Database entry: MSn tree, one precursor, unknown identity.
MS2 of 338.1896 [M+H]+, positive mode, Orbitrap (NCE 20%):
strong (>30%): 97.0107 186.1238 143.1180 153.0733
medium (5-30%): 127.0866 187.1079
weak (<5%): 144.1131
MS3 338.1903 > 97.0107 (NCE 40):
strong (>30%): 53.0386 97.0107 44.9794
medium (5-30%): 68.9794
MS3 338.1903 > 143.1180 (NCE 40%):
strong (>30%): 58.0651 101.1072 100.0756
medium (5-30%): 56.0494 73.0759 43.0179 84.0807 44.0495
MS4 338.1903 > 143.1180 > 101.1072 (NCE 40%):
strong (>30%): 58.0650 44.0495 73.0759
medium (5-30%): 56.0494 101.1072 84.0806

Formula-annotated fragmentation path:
C17H28N3O2S+ -(C12H23N3O2)-> C5H5S+
C17H28N3O2S+ -(C10H13NOS)-> C7H15N2O+ -(C2H2O)-> C5H13N2+
Formula	C17H27N3O2S
Smiles	N(C(=O)N1CCCN(C(C)=O)CC1)C(CC(C)C)c1cccs1
